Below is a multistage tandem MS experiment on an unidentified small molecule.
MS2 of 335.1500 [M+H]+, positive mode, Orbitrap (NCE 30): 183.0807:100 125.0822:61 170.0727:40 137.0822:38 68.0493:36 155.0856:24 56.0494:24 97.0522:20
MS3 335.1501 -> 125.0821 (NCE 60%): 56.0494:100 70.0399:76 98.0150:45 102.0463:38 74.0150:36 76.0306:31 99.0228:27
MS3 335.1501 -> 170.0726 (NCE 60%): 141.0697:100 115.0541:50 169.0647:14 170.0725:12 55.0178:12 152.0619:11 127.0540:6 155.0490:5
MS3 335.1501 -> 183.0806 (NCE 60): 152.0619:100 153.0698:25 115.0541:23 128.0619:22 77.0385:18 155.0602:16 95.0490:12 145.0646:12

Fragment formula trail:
C19H19N4O2+ -(C14H10O2)-> C5H9N4+
C19H19N4O2+ -(C7H9N4O)-> C12H10O+
C19H19N4O2+ -(C6H8N4O)-> C13H11O+
What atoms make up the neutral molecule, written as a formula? C19H18N4O2
2D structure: O=C(COc1ccc(-c2ccccc2)cc1)N1CC(n2nccn2)C1
